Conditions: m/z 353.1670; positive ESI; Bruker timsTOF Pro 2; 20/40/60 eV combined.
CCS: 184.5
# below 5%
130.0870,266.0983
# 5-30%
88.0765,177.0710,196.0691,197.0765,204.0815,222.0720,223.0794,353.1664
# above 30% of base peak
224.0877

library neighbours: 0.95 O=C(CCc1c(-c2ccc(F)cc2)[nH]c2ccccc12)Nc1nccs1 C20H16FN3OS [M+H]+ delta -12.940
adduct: [M+H]+
formula: C21H21FN2O2
precursor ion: C21H22FN2O2+
smiles: O=C(CCc1c(-c2ccccc2)[nH]c2ccc(F)cc12)N1CC(CO)C1
